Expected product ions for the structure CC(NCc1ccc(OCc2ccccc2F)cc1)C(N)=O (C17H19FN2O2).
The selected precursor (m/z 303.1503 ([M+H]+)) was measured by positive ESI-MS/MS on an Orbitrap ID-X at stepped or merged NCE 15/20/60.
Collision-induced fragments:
109.045 100 C7H6F+
215.087 45 C14H12FO+
